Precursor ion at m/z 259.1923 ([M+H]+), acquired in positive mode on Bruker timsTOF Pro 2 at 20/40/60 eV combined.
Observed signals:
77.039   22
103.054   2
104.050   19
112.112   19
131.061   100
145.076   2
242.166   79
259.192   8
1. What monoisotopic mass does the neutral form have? 258.1844
2. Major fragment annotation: 242.166 C15H20N3+, 131.061 C8H7N2+, 112.112 C7H14N+, 77.039 C6H5+
3. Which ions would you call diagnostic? 77.039 = phenyl
4. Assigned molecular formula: C15H22N4
5. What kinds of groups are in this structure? primary amine, tertiary amine, benzene ring, pyrazole
6. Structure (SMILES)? NC1CCCCCN(Cc2n[nH]c3ccccc23)C1
